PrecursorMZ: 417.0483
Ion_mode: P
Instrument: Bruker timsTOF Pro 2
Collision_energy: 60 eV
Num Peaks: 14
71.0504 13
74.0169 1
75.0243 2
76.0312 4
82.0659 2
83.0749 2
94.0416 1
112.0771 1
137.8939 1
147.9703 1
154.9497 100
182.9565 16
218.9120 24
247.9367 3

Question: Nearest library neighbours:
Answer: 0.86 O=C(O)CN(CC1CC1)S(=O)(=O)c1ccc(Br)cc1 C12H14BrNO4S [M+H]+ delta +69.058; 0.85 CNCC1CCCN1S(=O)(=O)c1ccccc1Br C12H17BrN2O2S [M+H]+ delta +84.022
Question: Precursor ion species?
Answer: [M+H]+
Question: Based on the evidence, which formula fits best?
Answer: C16H21BrN2O4S
Question: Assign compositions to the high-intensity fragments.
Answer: 218.9120 C6H4BrO2S+, 154.9497 C6H4Br+, 76.0312 C6H4+, 71.0504 C4H7O+
Question: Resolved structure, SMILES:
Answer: O=C(NC1CCCN(S(=O)(=O)c2ccc(Br)cc2)C1)C1CCCO1
